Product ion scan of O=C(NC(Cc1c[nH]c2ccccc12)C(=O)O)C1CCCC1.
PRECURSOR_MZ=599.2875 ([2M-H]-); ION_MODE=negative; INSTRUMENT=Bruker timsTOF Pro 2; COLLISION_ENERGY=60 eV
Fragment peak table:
{(170.0822 m/z, 100) <C8H12NO3->, (299.1403 m/z, 80) <C17H19N2O3->, (152.0710 m/z, 24) <C8H10NO2->, (203.0821 m/z, 24) <C11H11N2O2->, (255.1497 m/z, 23) <C16H19N2O->, (126.0921 m/z, 19) <C7H12NO->, (116.0497 m/z, 17) <C8H6N->, (74.0235 m/z, 15) <C2H4NO2->, (112.0762 m/z, 14) <C6H10NO->, (124.0779 m/z, 4) <C7H10NO->, (159.0924 m/z, 4) <C10H11N2->, (130.0647 m/z, 3) <C9H8N->}
